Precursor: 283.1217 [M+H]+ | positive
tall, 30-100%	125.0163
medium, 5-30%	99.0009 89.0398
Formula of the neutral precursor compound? C14H19ClN2O2
Which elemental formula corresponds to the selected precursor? C14H20ClN2O2+
Give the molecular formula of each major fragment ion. 125.0163 C7H6Cl+; 89.0398 C7H5+
Which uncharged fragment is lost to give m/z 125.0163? C7H14N2O2
What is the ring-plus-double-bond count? 6
What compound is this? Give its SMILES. CN(C(=O)COCc1ccccc1Cl)C1CCNC1
Which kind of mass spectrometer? Bruker timsTOF Pro 2
Collision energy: 60 eV
Collision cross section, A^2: 164.3
